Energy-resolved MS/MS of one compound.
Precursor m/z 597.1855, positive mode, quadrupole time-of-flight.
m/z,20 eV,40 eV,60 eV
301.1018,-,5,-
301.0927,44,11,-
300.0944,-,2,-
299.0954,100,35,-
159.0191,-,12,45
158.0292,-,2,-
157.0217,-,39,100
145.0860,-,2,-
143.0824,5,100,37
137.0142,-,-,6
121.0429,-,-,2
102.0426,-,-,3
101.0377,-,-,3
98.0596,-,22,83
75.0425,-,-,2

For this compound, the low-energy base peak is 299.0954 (C14H17ClFN2O2+) and the high-energy base peak is 157.0217 (C8H7ClF+).
Adduct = [2M+H]+
Fragments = 299.0954 C14H17ClFN2O2+; 157.0217 C8H7ClF+; 143.0824 C6H11N2O2+; 98.0596 C5H8NO+
Formula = C14H16ClFN2O2
Smiles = CC(NC(=O)C1CCCC(=O)N1)c1ccc(F)cc1Cl
